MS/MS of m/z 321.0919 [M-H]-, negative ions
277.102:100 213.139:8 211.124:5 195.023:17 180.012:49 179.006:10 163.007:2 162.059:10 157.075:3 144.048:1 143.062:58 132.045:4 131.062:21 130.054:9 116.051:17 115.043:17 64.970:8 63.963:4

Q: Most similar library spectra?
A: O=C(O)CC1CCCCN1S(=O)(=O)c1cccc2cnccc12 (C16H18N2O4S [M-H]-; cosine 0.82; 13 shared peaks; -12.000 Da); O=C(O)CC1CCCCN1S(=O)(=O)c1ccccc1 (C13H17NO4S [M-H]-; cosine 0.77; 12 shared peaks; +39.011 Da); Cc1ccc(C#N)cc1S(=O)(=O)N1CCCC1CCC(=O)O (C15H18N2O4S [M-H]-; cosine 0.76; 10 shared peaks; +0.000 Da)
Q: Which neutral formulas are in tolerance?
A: C15H24ClFS2 (-0.1 ppm), C15H18N2O4S (+1.4 ppm), C10H19ClN6O2S (+4.0 ppm), C7H14F4N6O4 (-6.5 ppm), C14H21F2O2PS (+7.4 ppm); 68 CHNOPSFCl formulas within 10 ppm
Q: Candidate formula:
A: C15H18N2O4S
Q: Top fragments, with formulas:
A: 277.102 C14H17N2O2S-, 195.023 C8H7N2O2S-, 180.012 C8H6NO2S-, 179.006 C8H5NO2S-, 162.059 C6H12NO2S-, 116.051 C8H6N-, 115.043 C8H5N-, 64.970 HO2S-
Q: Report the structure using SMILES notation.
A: C1CCN(S(=O)(=O)c2cccc(CC#N)c2)C(CC(=O)O)C1
Q: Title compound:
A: 2-{1-[3-(cyanomethyl)benzenesulfonyl]piperidin-2-yl}acetic acid
Q: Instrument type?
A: Bruker timsTOF Pro 2
Q: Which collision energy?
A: 40 eV
Q: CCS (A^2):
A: 168.9
